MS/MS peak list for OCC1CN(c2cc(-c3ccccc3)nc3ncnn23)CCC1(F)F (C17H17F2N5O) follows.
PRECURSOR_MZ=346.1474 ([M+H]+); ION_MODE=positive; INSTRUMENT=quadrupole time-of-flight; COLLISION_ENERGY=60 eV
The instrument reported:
128.050|36% = C6H7FNO+
129.049|7%
155.061|6%
169.064|5%
171.068|12%
182.072|6%
195.067|8%
224.094|100% = C12H10N5+
